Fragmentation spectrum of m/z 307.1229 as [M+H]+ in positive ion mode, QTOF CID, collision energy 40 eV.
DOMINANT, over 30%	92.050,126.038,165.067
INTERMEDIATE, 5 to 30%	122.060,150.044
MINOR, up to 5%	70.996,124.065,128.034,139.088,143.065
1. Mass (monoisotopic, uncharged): 306.1150
2. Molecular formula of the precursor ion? C14H19N4O2S+
3. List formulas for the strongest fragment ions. 165.067 C8H9N2O2+, 126.038 C6H8NS+, 92.050 C6H6N+
4. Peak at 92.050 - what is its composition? C6H6N+
5. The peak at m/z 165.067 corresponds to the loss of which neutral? C6H10N2S
6. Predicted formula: C14H18N4O2S
7. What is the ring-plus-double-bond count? 8
8. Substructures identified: methoxy, urea, pyridine, thiazole
9. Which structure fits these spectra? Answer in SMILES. CCc1nc(CNC(=O)Nc2nc(C)ccc2OC)cs1
